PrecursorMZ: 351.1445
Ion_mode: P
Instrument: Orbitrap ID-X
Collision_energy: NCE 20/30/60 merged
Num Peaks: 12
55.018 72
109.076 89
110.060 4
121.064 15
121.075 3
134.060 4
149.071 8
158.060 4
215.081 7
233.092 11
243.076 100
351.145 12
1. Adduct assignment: [M+H]+
2. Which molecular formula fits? C19H18N4O3
3. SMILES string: COc1ccc(-c2cc(=O)n(CC(=O)Nc3cccc(C)n3)cn2)cc1
